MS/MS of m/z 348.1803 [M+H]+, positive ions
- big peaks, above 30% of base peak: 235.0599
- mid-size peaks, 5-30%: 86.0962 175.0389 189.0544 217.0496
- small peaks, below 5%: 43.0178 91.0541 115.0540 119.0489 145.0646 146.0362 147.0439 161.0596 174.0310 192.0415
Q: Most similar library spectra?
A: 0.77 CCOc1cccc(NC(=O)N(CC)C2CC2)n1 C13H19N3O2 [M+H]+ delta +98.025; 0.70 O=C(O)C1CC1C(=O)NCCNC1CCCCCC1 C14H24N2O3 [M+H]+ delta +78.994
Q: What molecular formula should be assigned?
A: C19H25NO5
Q: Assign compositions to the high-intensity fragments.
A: 235.0599 C12H11O5+, 189.0544 C11H9O3+, 175.0389 C10H7O3+
Q: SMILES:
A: CCOC(=O)c1c(C)oc2c(CN3CCCCC3)cc(OC)c(O)c12
Q: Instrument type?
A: Orbitrap ID-X
Q: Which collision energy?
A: 60% (normalized)
